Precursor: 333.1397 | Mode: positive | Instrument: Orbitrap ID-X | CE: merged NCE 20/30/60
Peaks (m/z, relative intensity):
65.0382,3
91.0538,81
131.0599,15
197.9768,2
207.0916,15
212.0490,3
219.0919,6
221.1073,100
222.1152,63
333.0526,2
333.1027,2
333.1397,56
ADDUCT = [M+H]+
FRAGMENTS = 222.1152 C15H14N2+, 221.1073 C15H13N2+, 91.0538 C7H7+
FORMULA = C21H17FN2O
SMILES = Fc1ccc(OCc2nc3ccccc3n2Cc2ccccc2)cc1
